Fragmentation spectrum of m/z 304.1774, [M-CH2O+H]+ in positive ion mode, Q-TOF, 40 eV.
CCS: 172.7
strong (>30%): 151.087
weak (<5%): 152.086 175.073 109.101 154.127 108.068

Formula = C16H23N5O3
Groups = amide; methoxy; pyrrolidine; pyrazole
Smiles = COC1CC(c2nc(C)no2)N(C(=O)c2cc(C(C)(C)C)n[nH]2)C1
